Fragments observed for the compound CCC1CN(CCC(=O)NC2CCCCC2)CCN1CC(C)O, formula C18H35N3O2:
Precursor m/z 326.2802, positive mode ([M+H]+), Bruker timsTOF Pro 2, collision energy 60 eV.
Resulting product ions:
82.066 = 13 (C5H8N+); 86.097 = 7 (C5H12N+); 98.098 = 6 (C6H12N+); 100.077 = 13 (C5H10NO+)
111.092 = 100 (C6H11N2+); 112.113 = 7 (C7H14N+); 126.116 = 8 (C7H14N2+); 156.127 = 28 (C8H16N2O+)
